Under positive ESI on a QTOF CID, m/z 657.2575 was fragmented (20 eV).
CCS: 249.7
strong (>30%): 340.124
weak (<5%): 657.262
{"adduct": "[2M+Na]+", "formula": "C17H17F2N3O"}
